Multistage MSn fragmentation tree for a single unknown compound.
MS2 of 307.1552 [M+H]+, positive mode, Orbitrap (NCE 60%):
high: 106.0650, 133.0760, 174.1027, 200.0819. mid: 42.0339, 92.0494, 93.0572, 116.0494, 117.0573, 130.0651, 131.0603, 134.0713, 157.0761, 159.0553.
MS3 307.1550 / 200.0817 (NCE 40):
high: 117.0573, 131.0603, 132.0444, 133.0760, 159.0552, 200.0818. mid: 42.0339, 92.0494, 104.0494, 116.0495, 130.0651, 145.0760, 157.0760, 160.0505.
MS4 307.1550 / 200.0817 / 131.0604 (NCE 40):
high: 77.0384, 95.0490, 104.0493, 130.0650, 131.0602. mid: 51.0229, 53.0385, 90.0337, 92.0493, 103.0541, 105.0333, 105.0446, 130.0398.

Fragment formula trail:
C18H19N4O+, minus C7H9N gives C11H10N3O+, minus C3H3NO gives C8H7N2+
Formula: C18H18N4O
Smiles: Cc1ccc(NC(=O)Nc2cc(C)nn2-c2ccccc2)cc1
